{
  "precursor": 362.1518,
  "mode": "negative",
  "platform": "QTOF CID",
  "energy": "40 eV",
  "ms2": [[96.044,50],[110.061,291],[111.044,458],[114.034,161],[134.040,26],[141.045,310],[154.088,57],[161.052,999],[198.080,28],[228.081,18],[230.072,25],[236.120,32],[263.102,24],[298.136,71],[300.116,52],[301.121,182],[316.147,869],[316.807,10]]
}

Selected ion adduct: [M+HCOO]-. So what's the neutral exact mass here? 317.1540. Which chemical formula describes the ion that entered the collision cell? C18H21FN3O4-. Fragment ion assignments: 316.147 C17H19FN3O2-, 161.052 C9H6FN2-, 111.044 C6H7O2-. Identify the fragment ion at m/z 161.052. C9H6FN2-. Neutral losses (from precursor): CH2O2 (formic acid from the adduct) to 316.147. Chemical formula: C17H20FN3O2. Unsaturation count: 9. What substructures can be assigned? amide, alcohol, benzene ring, pyrazole, aryl fluoride. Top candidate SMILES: CC(NC(=O)C1CC(C)(O)C1)c1ccc(-n2cccn2)c(F)c1.
